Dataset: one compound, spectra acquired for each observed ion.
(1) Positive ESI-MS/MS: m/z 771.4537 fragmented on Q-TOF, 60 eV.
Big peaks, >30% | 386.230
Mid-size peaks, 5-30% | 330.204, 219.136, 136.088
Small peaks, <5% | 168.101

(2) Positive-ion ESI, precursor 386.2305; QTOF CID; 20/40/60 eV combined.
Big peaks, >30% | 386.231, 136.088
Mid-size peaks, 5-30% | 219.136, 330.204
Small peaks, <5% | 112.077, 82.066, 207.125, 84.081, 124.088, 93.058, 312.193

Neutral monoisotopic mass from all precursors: 385.2232 from 771.4537 as [2M+H]+; 385.2232 from 386.2305 as [M+H]+.
Question: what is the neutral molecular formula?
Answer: C19H27N7O2
Question: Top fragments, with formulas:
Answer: from the [M+H]+ precursor, 330.204 C16H24N7O+, 219.136 C10H15N6+, 136.088 C7H10N3+
Question: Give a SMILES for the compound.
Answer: CCC(=O)N1CCCC(C(=O)Nc2cnn(Cc3nnc4n3CCCC4)c2)C1
